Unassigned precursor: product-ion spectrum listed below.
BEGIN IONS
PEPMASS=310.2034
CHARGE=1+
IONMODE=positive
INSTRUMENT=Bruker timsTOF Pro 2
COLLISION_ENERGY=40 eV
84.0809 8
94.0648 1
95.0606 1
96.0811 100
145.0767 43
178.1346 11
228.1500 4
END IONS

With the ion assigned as [M+H]+, the free molecule has mass 310.2034 - 1.0073 = 309.1961.
There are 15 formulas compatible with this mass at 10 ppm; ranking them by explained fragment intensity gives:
C18H23N5 +2.5 ppm, 100%
C15H24FN5O -1.2 ppm, 98%
C15H27N5S -8.4 ppm, 98%
C17H28ClN3 -3.4 ppm, 72%
C17H27NO4 +6.8 ppm, 71%
Going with C18H23N5 here - most fragments fit it, +2.5 ppm off, RDBE 10.
Breaking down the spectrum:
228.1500 C14H18N3+, loss of C4H6N2
178.1346 C10H16N3+, loss of C8H8N2
145.0767 C9H9N2+, loss of C9H15N3
96.0811 C6H10N+, loss of C12H14N4
84.0809 C5H10N+, loss of C13H14N4
Structural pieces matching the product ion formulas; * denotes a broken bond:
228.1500 *CC1CCCN1Cc1nc2ccccc2n1C
178.1346 *CN1CCCC1Cn1cc(C)cn1
145.0767 *Cc1nc2ccccc2n1C
96.0811 *CC1CCCN1C*
The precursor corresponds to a C18H23N5 species with structure Cc1cnn(CC2CCCN2Cc2nc3ccccc3n2C)c1.
